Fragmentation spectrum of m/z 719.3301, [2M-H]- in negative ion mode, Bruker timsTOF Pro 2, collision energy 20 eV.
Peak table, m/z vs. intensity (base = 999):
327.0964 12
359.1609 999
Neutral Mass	360.1685
Formula	C19H24N2O5
Precursor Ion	C38H47N4O10-
Fragments	359.1609 C19H23N2O5-
Rdbe	9
